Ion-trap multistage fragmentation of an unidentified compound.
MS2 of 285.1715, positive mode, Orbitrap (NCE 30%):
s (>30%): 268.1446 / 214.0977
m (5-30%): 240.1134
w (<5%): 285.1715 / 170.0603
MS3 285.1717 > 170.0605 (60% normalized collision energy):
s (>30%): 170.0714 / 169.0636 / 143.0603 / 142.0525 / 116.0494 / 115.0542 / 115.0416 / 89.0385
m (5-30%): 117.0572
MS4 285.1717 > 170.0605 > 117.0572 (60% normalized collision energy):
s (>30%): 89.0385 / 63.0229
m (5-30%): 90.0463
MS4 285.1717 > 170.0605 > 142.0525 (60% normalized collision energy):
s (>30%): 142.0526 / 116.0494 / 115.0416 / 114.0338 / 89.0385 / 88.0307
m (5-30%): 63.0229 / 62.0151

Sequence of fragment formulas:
C16H21N4O+ -(C5H13N3)-> C11H8NO+
Q: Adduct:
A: [M+H]+
Q: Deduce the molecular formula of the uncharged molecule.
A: C16H20N4O
Q: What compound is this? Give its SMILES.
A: COc1ccc(-c2ccnc(N3CCC(N)CC3)n2)cc1
